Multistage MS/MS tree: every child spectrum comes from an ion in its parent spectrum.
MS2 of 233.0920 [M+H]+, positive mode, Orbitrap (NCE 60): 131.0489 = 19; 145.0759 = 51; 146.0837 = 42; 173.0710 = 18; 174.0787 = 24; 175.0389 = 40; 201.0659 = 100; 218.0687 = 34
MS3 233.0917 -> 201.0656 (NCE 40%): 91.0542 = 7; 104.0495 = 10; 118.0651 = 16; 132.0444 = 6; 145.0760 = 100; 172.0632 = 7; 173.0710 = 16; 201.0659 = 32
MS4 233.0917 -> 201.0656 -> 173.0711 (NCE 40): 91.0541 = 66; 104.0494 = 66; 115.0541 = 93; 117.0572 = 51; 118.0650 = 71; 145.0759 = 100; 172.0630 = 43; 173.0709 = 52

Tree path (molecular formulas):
C12H13N2O3+ -(CH4O)-> C11H9N2O2+ -(CO)-> C10H9N2O+
{"formula": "C12H12N2O3", "smiles": "c1cc(C(=O)O)cc(-c2ccn(C)n2)c1OC"}
